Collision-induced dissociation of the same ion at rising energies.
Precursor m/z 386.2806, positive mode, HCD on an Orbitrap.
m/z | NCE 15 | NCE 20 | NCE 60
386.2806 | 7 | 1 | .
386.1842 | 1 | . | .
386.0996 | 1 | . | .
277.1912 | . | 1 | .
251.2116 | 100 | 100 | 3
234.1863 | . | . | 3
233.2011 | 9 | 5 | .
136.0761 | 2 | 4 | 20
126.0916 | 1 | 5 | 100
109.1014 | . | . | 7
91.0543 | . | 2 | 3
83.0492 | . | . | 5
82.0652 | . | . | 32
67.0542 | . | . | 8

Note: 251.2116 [C15H27N2O+] is the top peak at low CE, replaced by 126.0916 [C7H12NO+] once the energy is high.
- How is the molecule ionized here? [M+H]+
- Assigned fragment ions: 251.2116 C15H27N2O+, 136.0761 C8H10NO+, 126.0916 C7H12NO+, 82.0652 C5H8N+
- What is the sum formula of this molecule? C23H35N3O2
- What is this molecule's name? N-[2-(CYCLOHEX-1-EN-1-YL)ETHYL]-2-[1-(3,4,5-TRIMETHYL-1H-PYRROLE-2-CARBONYL)PIPERIDIN-4-YL]ACETAMIDE
- Structure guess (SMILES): N1(C(=O)c2[nH]c(C)c(C)c2C)CCC(CC(=O)NCCC2=CCCCC2)CC1
